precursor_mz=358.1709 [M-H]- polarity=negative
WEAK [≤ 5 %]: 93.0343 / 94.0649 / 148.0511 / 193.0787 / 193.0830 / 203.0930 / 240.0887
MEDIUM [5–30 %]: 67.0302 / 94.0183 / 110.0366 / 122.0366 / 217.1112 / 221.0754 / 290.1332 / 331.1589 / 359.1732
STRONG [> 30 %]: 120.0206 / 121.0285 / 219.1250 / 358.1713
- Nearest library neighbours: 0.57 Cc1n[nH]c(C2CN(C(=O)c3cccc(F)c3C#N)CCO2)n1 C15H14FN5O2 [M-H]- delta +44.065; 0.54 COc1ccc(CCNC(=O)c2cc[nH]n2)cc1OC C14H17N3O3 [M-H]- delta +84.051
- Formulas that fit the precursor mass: C18H25N5OS (+0.5 ppm), C13H25F4N5S (+4.2 ppm), C15H31F2NO2S2 (+4.9 ppm); 48 CHNOPSFCl formulas within 10 ppm
- Formula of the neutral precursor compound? C18H25N5OS
- Please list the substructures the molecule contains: amide, tertiary amine, piperidine, pyrazole, thiazole
- Tentative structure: CCCc1nc(CN2CCC3(CC2)CC3NC(=O)c2cc[nH]n2)cs1
- MS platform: Bruker timsTOF Pro 2
- Energy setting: 40 eV
- CCS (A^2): 204.7
